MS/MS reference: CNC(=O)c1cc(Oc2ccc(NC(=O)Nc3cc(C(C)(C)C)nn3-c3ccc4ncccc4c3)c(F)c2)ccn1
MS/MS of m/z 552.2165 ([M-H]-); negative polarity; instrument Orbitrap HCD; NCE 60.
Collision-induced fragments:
125.0277	77
135.0561	30	C7H7N2O-
151.0508	31	C7H7N2O2-
155.0611	52
182.0479	55
183.0559	100	C11H7N2O-
203.0619	31
239.0689	47
